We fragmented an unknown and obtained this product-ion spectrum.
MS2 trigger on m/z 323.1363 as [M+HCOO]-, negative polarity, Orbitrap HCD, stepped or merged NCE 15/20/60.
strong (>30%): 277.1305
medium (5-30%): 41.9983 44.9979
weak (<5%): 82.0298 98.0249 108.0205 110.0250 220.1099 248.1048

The [M+HCOO]- assignment implies a neutral mass of 323.1363 - 44.9982 = 278.1381 Da.
5 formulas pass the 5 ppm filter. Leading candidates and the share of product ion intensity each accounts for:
C13H18N4O3 +0.7 ppm, 100%
C11H20F2N4S +1.5 ppm, 97%
C10H19FN4O4 -3.4 ppm, 97%
Coverage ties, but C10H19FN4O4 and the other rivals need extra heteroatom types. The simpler C13H18N4O3 is right (+0.7 ppm; RDBE 7).
Interpretation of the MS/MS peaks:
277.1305 C13H17N4O3-, loss of formic acid from the adduct (CH2O2)
248.1048 C12H14N3O3-, loss of C2H5NO2
220.1099 C11H14N3O2-, loss of C3H5NO3
108.0205 C4H2N3O-, loss of C10H17NO4
98.0249 C4H4NO2-, loss of C10H15N3O3
41.9983 CNO-, loss of C13H19N3O4; cyanate
Record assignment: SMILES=C1NC(=O)CC1C(=O)Nc1cnn(CC2CCCO2)c1; formula=C13H18N4O3
